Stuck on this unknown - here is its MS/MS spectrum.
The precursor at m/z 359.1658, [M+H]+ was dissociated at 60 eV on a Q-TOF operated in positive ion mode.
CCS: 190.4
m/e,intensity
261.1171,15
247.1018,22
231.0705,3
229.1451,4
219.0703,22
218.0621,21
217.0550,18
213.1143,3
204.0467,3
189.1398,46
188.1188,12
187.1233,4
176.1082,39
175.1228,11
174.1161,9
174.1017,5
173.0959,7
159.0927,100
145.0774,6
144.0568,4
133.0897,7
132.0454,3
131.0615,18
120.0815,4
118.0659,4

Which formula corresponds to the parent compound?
C17H22N6OS
Structure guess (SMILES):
CCN(CC)c1ccc(-c2nnc(SCc3nc(C)no3)n2C)cc1
State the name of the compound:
N,N-diethyl-4-(4-methyl-5-{[(3-methyl-1,2,4-oxadiazol-5-yl)methyl]sulfanyl}-4H-1,2,4-triazol-3-yl)aniline
